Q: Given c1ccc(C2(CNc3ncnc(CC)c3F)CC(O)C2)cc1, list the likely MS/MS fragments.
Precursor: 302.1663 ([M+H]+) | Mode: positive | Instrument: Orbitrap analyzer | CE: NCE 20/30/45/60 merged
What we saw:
[
91.0540  15,
105.0696  4,
115.0541  6,
127.0538  29,
128.0618  30,
142.0774  100,
143.0854  12,
258.1405  7,
302.1668  91
]
